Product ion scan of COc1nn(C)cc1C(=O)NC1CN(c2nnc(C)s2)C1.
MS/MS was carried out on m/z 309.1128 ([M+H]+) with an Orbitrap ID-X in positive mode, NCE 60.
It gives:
139.0500 999 C6H7N2O2+
71.0600 150 C3H7N2+
154.0431 69 C6H8N3S+
54.0335 44 C3H4N+
86.0055 40
113.0165 35 C4H5N2S+
99.0008 28 C3H3N2S+
95.0601 23 C5H7N2+
42.0336 21 C2H4N+
